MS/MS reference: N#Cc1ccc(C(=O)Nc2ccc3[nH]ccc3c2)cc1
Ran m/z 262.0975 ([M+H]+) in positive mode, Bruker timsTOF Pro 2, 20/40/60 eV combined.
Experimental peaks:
**high (above 30% of base peak)** 102.034 130.030 262.098
**mid (5-30%)** 116.050 130.041 132.069 134.061 244.088
